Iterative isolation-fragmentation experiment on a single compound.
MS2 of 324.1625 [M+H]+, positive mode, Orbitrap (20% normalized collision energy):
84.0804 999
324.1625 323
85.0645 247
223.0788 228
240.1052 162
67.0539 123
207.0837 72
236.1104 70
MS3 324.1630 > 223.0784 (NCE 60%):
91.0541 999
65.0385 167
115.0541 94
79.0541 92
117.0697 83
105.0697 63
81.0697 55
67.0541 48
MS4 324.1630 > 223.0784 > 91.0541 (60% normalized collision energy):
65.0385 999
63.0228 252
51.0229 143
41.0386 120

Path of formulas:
C17H26NO3S+ -(C5H11NO)-> C12H15O2S+ -(C5H8O2S)-> C7H7+
- Identify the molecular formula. C17H25NO3S
- 2D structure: O=S(=O)(NCC1CCCO1)c1ccc(C2CCCCC2)cc1
- State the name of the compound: 4-cyclohexyl-N-(tetrahydro-2-furanylmethyl)benzenesulfonamide
